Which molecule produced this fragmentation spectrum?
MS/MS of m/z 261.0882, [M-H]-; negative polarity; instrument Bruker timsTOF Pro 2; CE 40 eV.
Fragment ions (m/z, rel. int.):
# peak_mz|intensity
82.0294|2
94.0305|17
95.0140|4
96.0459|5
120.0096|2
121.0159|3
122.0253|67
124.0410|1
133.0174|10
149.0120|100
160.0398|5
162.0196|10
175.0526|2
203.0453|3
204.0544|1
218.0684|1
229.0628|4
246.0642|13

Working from [M-H]-: M = 261.0882 + 1.0073 = 262.0955 Da.
Filtering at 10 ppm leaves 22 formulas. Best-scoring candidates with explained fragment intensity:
C13H14N2O4 +0.5 ppm, 100%
C11H16F2N2OS +1.3 ppm, 62%
C8H15ClN6O2 +3.7 ppm, 98%
C7H15N6O3P +4.4 ppm, 100%
C11H13F3N2O2 +9.8 ppm, 57%
Equal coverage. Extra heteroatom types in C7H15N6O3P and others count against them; C13H14N2O4 stands (+0.5 ppm, RDBE 8).
Working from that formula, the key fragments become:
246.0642 C12H10N2O4-, loss of a methyl radical (CH3)
149.0120 C7H3NO3-, loss of C6H10NO
133.0174 C7H3NO2-, loss of C6H10NO2
122.0253 C6H4NO2-, loss of C7H9NO2
96.0459 C5H6NO-, loss of C8H7NO3
95.0140 C5H3O2-, loss of C8H10N2O2
94.0305 C5H4NO-, loss of C8H9NO3
Candidate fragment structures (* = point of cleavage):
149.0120 *Oc1ccc(O)c(NC(*)=O)c1
133.0174 *C(=O)Nc1cc(*)ccc1O
122.0253 *C(=O)c1oc(C)nc1C
96.0459 *c1oc(C)nc1C
Best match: c1(C)nc(C)c(C(=O)Nc2cc(OC)ccc2O)o1 [C13H14N2O4]
